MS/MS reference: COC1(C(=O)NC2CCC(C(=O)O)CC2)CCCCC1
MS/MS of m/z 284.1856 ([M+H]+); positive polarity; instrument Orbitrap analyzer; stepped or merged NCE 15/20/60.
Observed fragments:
high (over 30%) at m/z 81.0695	252.1597.
mid (5 to 30%) at m/z 55.0540	79.0539	83.0852	109.0646	113.0960	126.0912	127.0753	144.1019	170.0813	284.1860.
